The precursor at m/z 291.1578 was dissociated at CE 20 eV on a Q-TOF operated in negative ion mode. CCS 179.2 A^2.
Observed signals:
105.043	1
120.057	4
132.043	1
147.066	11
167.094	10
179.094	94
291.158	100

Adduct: [M-H]-
Formula: C13H20N6O2
Smiles: CCCc1noc(CN2CC(OC)C(c3c[nH]nn3)C2)n1
